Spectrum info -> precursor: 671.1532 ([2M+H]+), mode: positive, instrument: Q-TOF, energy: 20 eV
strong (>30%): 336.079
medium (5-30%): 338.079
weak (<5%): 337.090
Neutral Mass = 335.0724
Formula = C17H15ClFNO3
Precursor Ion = C34H31Cl2F2N2O6+
Fragments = 336.079 C17H16ClFNO3+
